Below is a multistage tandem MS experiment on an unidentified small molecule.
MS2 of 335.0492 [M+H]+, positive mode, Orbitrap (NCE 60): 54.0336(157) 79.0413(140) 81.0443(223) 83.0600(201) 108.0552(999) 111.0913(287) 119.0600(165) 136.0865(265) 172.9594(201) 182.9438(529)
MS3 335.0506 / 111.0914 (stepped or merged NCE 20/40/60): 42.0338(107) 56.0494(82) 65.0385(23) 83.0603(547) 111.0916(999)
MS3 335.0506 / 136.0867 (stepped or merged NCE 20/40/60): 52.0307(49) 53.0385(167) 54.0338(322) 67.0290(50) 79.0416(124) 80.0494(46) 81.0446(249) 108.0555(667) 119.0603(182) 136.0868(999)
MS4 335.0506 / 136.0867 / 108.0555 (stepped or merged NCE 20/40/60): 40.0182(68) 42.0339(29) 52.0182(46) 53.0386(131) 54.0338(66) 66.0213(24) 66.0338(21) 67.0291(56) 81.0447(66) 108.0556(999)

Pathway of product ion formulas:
C14H16BrN4O+, minus C8H5BrN2O gives C6H11N2+
C14H16BrN4O+, minus C7H6BrNO gives C7H10N3+, minus C2H4 gives C5H6N3+
Which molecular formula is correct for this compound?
C14H15BrN4O
Deduced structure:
n1cc(C=NNC(=O)c2cccc(Br)c2)c(C)n1CC
